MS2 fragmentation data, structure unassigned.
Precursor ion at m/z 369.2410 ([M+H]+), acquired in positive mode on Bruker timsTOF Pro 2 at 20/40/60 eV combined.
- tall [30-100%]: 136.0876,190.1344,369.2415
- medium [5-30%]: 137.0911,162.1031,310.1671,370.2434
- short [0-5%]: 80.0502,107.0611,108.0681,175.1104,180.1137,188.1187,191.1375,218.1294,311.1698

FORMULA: C20H28N6O
SMILES: CCCNC(=O)c1ccc(NC2CCN(c3cc(CC)ncn3)CC2)nc1
